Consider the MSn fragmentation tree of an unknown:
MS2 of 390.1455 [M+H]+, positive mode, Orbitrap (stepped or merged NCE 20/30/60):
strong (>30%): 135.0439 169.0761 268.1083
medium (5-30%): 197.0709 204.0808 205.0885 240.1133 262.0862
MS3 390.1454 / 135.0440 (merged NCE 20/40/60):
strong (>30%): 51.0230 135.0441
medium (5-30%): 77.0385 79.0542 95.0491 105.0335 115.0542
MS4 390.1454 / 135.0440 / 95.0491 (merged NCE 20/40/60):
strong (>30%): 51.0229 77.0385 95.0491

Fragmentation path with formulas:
C22H20N3O4+, minus C14H13N3O2 gives C8H7O2+, minus C2O gives C6H7O+
1. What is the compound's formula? C22H19N3O4
2. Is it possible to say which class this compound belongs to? Organoheterocyclic compounds > Indoles and derivatives > Pyridoindoles
3. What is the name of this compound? Tadalafil
4. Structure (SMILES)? O1COc2ccc(C3c4[nH]c5ccccc5c4CC4C(=O)N(C)CC(=O)N43)cc21
